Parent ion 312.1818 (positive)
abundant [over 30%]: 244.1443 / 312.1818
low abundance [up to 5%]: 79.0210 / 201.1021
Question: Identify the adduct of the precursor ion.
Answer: [M+H]+
Question: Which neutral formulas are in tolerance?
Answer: C17H21N5O (-0.3 ppm), C12H21F4N5 (+3.9 ppm), C14H22FN5O2 (-4.0 ppm), C14H27F2NO2S (+4.7 ppm); 10 CHNOPSFCl formulas within 5 ppm
Question: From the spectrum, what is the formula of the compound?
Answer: C17H21N5O
Question: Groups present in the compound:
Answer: tertiary amine; benzene ring; piperidine; imidazole; pyrazole
Question: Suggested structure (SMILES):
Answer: O=c1[nH]c2ccccc2n1C1CCN(CCn2cccn2)CC1
Question: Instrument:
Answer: Orbitrap ID-X
Question: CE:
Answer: 20% (normalized)
